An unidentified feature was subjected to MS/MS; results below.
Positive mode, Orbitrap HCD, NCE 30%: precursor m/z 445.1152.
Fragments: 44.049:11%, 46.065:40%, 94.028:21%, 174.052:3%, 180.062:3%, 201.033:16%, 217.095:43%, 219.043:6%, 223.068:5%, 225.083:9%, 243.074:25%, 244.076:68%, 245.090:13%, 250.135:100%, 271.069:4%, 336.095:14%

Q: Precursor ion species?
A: [M+H]+
Q: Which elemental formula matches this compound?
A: C18H19F3N4O4S
Q: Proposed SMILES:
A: FC(F)(F)c1ccc(C2C(=O)NCCN2C(=O)c2cc(S(=O)(=O)N(C)C)c[nH]2)cc1
